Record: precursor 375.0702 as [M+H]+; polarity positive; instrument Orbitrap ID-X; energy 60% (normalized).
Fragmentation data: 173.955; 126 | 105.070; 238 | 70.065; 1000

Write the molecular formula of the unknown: C18H19BrN2O2
Substructures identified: amide; benzene ring; pyridine; pyrrolidine; aryl bromide
Molecular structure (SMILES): Cc1cccc(CC(=O)N2CCC(Oc3ncccc3Br)C2)c1
